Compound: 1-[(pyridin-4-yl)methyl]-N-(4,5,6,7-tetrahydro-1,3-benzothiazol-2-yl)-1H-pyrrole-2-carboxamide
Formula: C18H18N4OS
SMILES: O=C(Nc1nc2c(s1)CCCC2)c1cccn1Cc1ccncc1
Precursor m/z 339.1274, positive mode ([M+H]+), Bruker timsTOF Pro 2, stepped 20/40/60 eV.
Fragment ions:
**HIGH [> 30 %]** 185.072 [C11H9N2O+], 339.128 [C18H19N4OS+]
**MID [5–30 %]** 92.050 [C6H6N+], 181.044 [C8H9N2OS+], 184.064 [C11H8N2O+], 157.076 [C10H9N2+], 156.069 [C10H8N2+], 130.065, 155.064 [C7H11N2S+], 159.092 [C10H11N2+]
**LOW [≤ 5 %]** 158.061, 218.099, 168.070
